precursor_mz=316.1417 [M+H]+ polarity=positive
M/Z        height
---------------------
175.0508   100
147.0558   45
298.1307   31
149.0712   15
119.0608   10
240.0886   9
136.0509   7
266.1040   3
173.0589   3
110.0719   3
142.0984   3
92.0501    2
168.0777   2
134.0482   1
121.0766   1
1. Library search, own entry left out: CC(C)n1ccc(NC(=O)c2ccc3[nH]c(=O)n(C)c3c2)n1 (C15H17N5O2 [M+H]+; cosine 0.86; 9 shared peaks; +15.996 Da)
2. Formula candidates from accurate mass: C15H17N5O3 (+4.1 ppm), C11H22FNO8 (+4.7 ppm), C10H23FN3O5P (-4.8 ppm), C10H17F4N5O2 (+8.2 ppm); 36 CHNOPSFCl formulas within 10 ppm
3. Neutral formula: C15H17N5O3
4. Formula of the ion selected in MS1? C15H18N5O3+
5. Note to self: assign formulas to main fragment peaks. 298.1307 C15H16N5O2+; 175.0508 C9H7N2O2+; 147.0558 C8H7N2O+
6. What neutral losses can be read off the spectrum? H2O (water) to 298.1307
7. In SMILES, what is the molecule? COCCn1ccc(NC(=O)c2ccc3c(c2)[nH]c(=O)n3C)n1
8. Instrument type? Bruker timsTOF Pro 2
9. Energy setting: 40 eV
